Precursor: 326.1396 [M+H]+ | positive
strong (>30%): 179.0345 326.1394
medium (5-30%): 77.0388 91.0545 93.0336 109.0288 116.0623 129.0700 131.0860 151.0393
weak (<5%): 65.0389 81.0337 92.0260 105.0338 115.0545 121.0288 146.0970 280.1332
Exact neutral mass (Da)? 325.1314. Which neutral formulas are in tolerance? C19H19NO4 (+2.8 ppm), C14H19F4NO3 (+6.8 ppm), C12H16FN7O3 (+7.6 ppm); 44 CHNOPSFCl formulas within 10 ppm. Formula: C19H19NO4. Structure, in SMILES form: CC1Cc2ccccc2CN1C(=O)c1cccc(OCC(=O)O)c1. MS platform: Bruker timsTOF Pro 2. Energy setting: 20/40/60 eV combined. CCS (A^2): 177.9.
